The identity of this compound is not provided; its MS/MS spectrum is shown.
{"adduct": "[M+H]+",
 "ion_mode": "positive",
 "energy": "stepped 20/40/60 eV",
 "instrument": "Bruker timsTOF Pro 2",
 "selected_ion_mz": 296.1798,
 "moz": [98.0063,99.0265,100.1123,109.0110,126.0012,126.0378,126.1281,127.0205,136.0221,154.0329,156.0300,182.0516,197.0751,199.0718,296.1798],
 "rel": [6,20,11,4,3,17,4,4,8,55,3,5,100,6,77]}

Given [M+H]+, one obtains M = 296.1798 - 1.0073 = 295.1725 Da.
For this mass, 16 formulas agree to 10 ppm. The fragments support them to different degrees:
C12H26FN3O2S -1.5 ppm, 14%
C15H25N3OS +2.3 ppm, 96%
C14H27ClFNO2 +3.7 ppm, 49%
C13H27FNO3P +4.3 ppm, 49%
C8H22FN9S +7.6 ppm, 25%
m/z 154.0329 is explained by C15H25N3OS as C7H8NOS+; no subformula of C14H27ClFNO2 matches it.
Selected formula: C15H25N3OS (error +2.3 ppm, RDBE 5).
Observed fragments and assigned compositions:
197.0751 C9H13N2OS+, loss of C6H13N
182.0516 C8H10N2OS+, loss of C7H16N
154.0329 C7H8NOS+, loss of C8H18N2
136.0221 C7H6NS+, loss of C8H20N2O
126.1281 C8H16N+, loss of C7H10N2OS
126.0378 C6H8NS+, loss of C9H18N2O
100.1123 C6H14N+, loss of C9H12N2OS
These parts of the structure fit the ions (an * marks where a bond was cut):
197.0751 *CCNC(=O)c1scnc1C(C)C
182.0516 *CNC(=O)c1scnc1C(C)C
154.0329 *C(=O)c1scnc1C(C)C
126.1281 *CCN1CCCC(C)C1
What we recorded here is N-[2-(3-methylpiperidin-1-yl)ethyl]-4-(propan-2-yl)-1,3-thiazole-5-carboxamide, with formula C15H25N3OS and SMILES CC1CCCN(CCNC(=O)c2scnc2C(C)C)C1.
